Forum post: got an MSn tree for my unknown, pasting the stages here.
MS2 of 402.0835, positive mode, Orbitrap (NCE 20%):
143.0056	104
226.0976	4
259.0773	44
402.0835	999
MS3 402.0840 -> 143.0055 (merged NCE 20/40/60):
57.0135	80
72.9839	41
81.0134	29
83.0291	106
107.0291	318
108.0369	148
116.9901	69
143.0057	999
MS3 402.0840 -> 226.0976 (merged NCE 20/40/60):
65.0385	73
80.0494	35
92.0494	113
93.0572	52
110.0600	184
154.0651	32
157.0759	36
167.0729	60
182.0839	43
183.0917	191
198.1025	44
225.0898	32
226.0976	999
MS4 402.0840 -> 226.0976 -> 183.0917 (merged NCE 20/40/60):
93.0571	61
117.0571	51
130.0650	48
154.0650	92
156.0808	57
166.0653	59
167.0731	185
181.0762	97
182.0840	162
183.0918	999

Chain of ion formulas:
C20H18ClFN3OS+ -(C13H13N3OS)-> C7H5ClF+
C20H18ClFN3OS+ -(C7H6ClFS)-> C13H12N3O+ -(CHNO)-> C12H11N2+
Which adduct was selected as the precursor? [M+H]+. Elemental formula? C20H17ClFN3OS. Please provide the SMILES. O=c1nc(SCc2c(F)cccc2Cl)c2c(n1Cc1ccccn1)CCC2.
